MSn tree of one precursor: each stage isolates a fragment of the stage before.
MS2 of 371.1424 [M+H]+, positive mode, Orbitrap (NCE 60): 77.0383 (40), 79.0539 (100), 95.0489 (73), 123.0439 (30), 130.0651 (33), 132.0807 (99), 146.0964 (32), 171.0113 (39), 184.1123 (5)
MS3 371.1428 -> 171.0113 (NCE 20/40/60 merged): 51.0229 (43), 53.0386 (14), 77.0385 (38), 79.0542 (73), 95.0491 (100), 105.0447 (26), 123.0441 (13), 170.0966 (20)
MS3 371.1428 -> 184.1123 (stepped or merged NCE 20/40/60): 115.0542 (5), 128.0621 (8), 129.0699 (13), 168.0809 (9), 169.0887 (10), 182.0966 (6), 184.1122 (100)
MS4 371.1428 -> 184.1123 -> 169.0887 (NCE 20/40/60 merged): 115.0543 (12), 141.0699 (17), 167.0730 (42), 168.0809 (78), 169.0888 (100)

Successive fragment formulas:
C20H23N2O3S+ -(C13H16N2)-> C7H7O3S+
C20H23N2O3S+ -(C7H9NO3S)-> C13H14N+ -(CH3)-> C12H11N+
formula: C20H22N2O3S
smiles: COc1ccccc1S(=O)(=O)NCC#CCN1CCc2ccccc2C1
